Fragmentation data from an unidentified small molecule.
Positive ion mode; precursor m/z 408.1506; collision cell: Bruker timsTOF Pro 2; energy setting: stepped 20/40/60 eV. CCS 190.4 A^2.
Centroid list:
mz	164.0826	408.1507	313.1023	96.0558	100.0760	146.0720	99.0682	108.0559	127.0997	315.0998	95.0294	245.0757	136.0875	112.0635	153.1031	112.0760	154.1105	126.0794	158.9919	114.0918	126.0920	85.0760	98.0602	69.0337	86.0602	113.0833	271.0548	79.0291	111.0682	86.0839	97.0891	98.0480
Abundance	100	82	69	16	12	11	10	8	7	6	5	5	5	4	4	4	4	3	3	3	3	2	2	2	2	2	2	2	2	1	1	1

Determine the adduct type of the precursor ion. [M+H]+. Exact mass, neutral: 407.1427. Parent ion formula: C18H23FN5O3S+. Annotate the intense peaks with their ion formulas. 313.1023 C14H18FN2O3S+, 100.0760 C5H10NO+, 96.0558 C4H6N3+. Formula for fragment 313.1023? C14H18FN2O3S+. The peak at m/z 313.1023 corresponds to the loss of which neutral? C4H5N3. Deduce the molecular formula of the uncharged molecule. C18H22FN5O3S. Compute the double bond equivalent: 10. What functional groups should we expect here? amide; aniline nitrogen; sulfonamide; benzene ring; piperazine; pyrimidine; aryl fluoride. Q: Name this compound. 1-[4-(3-fluorobenzenesulfonyl)piperazin-1-yl]-4-[(pyrimidin-2-yl)amino]butan-1-one. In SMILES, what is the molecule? O=C(CCCNc1ncccn1)N1CCN(S(=O)(=O)c2cccc(F)c2)CC1.
